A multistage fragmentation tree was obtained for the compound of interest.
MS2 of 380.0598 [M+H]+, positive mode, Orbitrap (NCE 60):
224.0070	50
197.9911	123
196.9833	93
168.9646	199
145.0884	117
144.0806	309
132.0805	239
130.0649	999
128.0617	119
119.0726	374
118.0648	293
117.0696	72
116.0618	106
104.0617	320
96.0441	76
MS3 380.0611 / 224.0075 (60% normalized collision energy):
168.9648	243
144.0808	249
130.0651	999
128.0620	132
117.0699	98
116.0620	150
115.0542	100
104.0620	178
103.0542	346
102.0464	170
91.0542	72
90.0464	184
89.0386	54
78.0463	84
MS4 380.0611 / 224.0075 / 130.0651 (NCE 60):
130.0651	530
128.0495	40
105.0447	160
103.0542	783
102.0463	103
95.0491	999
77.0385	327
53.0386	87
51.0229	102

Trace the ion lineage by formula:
C16H19BrN3O3+, minus C6H8N2O3 gives C10H11BrN+, minus CH3Br gives C9H8N+
formula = C16H18BrN3O3
smiles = Cc1cc(CNC(=O)N2CCOC(c3ccccc3Br)C2)on1
